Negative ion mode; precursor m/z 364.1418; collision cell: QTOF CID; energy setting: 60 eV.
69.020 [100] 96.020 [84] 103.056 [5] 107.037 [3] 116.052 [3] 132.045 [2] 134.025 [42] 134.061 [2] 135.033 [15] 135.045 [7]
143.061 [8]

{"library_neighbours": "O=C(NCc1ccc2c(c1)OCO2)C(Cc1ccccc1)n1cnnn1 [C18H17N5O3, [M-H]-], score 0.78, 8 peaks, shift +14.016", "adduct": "[M-H]-", "formula": "C19H19N5O3", "fragments": "134.025 C7H4NO2-; 96.020 C3H2N3O-; 69.020 CHN4-", "groups": "amide; benzene ring", "smiles": "O=C(NCc1ccc2c(c1)OCCO2)C(Cc1ccccc1)n1cnnn1"}
